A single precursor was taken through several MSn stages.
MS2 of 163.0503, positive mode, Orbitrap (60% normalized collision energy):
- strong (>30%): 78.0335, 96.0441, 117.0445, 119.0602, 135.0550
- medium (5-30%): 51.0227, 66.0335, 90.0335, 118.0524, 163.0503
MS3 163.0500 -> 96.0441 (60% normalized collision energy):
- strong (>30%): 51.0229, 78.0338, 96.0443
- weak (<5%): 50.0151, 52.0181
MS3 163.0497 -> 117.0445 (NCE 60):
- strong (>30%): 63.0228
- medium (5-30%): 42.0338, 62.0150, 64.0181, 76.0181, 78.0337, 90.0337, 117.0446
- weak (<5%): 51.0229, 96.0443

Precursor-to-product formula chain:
C8H7N2O2+ -(CH2O2)-> C7H5N2+
Ionized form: [M+H]+
Formula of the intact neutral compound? C8H6N2O2
Output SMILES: O=C(O)c1ccn2ccnc2c1
